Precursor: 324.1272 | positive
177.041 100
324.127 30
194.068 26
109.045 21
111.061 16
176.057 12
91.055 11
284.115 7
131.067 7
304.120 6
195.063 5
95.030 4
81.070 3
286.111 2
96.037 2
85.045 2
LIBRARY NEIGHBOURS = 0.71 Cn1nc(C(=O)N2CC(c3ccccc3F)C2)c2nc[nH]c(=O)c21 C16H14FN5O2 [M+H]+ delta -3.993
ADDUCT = [M+H]+
NEUTRAL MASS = 323.1194
FORMULA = C14H15F2N5O2
SMILES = Cn1cnc2c(C(=O)NCC34CCCC3C4(F)F)n[nH]c2c1=O
INSTRUMENT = Bruker timsTOF Pro 2
COLLISION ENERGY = stepped 20/40/60 eV
CCS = 173.7
